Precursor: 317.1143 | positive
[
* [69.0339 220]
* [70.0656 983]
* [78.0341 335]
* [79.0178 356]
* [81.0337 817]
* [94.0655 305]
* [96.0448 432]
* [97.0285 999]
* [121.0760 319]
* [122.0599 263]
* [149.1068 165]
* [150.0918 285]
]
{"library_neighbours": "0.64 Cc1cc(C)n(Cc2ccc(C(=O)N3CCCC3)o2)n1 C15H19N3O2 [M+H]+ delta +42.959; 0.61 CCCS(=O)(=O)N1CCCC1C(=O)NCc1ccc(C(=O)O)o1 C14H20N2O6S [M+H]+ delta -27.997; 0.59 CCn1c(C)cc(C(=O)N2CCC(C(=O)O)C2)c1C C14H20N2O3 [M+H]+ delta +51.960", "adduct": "[M+H]+", "neutral_mass": "316.1059", "formula": "C16H16N2O5", "precursor_ion": "C16H17N2O5+", "fragments": "97.0285 C5H5O2+; 81.0337 C5H5O+; 70.0656 C4H8N+", "smiles": "O=C(O)C1CCCN1C(=O)c1ccc(Cn2ccccc2=O)o1", "name": "1-{5-[(2-oxo-1,2-dihydropyridin-1-yl)methyl]furan-2-carbonyl}pyrrolidine-2-carboxylic acid", "instrument": "Bruker timsTOF Pro 2", "collision_energy": "60 eV", "ccs": "166.3"}
